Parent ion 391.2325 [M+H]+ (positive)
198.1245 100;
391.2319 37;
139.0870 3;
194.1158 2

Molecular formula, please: C18H29F3N4O2
How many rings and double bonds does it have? 5
Structure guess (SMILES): CNC(=O)CN1CCC(NC(=O)N2CCC(C(F)(F)F)C3(CCC3)C2)CC1
Which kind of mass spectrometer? Bruker timsTOF Pro 2
Collision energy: 20 eV
Collision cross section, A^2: 193.4
